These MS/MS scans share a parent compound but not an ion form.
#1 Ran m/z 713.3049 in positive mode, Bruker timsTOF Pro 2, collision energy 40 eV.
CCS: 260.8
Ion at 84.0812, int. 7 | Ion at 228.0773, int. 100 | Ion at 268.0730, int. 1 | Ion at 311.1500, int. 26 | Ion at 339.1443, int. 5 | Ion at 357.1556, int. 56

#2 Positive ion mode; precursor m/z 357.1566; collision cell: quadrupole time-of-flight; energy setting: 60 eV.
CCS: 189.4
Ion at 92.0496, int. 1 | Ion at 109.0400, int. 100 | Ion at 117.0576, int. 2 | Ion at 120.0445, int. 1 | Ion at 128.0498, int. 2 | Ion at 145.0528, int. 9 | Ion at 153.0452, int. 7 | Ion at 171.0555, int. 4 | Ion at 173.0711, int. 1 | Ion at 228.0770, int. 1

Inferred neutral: 356.1488 from 713.3049 as [2M+H]+, 356.1493 from 357.1566 as [M+H]+
Formula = C18H20N4O4
Fragments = from the [2M+H]+ precursor, 357.1556 C18H21N4O4+, 311.1500 C17H19N4O2+, 228.0773 C12H10N3O2+, 84.0812 C5H10N+
Smiles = Cn1cc(C(=O)Nc2cccc(C(=O)N3CCCCC3C(=O)O)c2)cn1
